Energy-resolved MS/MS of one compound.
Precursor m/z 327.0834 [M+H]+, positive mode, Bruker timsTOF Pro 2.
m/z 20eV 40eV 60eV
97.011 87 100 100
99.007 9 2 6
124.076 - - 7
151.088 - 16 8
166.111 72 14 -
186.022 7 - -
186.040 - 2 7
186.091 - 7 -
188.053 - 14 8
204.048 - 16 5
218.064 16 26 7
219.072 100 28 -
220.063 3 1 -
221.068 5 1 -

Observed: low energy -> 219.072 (C12H13NOS+) base peak; high energy -> 97.011 (C5H5S+) base peak.
1. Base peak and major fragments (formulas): 219.072 C12H13NOS+; 218.064 C12H12NOS+; 204.048 C11H10NOS+; 188.053 C11H10NS+; 97.011 C5H5S+
2. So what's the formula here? C14H18N2O3S2
3. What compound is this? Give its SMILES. COc1cc(NCc2ccsc2)ccc1S(=O)(=O)N(C)C
